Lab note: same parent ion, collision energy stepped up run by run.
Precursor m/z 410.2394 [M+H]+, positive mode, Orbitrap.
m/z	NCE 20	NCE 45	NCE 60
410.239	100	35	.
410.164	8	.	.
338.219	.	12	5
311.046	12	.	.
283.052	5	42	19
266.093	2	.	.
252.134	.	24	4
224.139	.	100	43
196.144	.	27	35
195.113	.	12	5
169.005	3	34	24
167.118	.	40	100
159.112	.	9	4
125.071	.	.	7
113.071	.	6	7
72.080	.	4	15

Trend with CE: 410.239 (C19H32N5O5+) dominant early, 167.118 (C9H15N2O+) dominant late.
Q: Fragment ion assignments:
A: 338.219 C16H28N5O3+, 252.134 C12H18N3O3+, 224.139 C11H18N3O2+, 196.144 C10H18N3O+, 195.113 C10H15N2O2+, 167.118 C9H15N2O+, 72.080 C4H10N+
Q: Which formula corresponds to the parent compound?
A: C19H31N5O5
Q: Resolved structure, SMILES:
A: CCCN1CCC2(CC1)NC(=O)N(CC(=O)N1CCN(C(=O)OCC)CC1)C2=O
